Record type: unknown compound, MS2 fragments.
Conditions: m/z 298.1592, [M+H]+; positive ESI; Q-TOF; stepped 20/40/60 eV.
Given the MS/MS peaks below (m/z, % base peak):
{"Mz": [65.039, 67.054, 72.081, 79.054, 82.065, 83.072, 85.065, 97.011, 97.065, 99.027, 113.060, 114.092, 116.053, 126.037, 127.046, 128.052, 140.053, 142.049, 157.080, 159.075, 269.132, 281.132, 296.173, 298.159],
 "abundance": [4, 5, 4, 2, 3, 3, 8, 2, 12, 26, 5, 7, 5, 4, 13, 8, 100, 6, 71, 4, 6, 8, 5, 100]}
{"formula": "C14H23N3O2S", "groups": "amide; primary amine; thiazole", "smiles": "Cc1nc(C)c(CCNC(=O)C2(CN)CCOCC2)s1"}
